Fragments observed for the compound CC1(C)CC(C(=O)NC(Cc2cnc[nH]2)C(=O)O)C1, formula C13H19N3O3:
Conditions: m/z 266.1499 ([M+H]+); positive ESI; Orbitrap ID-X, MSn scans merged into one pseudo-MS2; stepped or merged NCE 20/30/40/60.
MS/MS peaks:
54.0338 4 C3H4N+
55.0540 57 C4H7+
56.0495 35 C3H6N+
68.0494 3 C4H6N+
81.0447 9 C4H5N2+
82.0525 16 C4H6N2+
83.0603 41 C4H7N2+
83.0853 22 C6H11+
93.0447 22 C5H5N2+
95.0603 7 C5H7N2+
110.0712 100 C5H8N3+
111.0803 2 C7H11O+
156.0767 74 C6H10N3O2+
220.1447 19 C12H18N3O+
248.1397 8 C13H18N3O2+
266.1502 40 C13H20N3O3+
